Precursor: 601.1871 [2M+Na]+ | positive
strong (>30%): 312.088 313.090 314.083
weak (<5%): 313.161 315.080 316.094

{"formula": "C15H16ClN3O", "instrument": "Bruker timsTOF Pro 2", "collision_energy": "40 eV", "ccs": "249.0"}
